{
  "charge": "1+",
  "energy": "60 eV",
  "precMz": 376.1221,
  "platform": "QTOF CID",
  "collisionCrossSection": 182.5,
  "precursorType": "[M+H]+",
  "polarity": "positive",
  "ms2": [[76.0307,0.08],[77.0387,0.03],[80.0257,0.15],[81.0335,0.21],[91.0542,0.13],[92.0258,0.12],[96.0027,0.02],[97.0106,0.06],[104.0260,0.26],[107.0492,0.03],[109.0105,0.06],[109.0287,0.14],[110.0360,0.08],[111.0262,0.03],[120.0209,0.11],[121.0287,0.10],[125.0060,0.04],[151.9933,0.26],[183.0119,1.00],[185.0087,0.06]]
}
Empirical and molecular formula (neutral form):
C19H21NO5S
Structure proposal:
CS(=O)(=O)c1ccccc1C(=O)Nc1cccc(OCC2CCCO2)c1
